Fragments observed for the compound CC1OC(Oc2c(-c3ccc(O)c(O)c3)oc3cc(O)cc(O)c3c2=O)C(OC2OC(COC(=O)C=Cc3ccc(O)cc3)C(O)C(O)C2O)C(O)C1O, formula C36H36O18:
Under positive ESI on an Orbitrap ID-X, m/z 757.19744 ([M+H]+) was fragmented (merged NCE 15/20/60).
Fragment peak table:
- MAJOR, 30-100%: 147.04380 [C9H7O2+]
- MODERATE, 5-30%: 91.05394 [C7H7+] 119.04888 [C8H7O+] 165.05452 [C9H9O3+] 257.08083 [C15H13O4+] 291.08665 [C15H15O6+] 303.05019 [C15H11O7+] 309.09701 [C15H17O7+] 419.13335 [C21H23O9+]
- MINOR, 0-5%: 65.03836 [C5H5+] 81.03319 [C5H5O+] 83.04878 [C5H7O+] 107.04891 275.09180 [C15H15O5+] 293.10252 [C15H17O6+] 449.10780 [C21H21O11+]
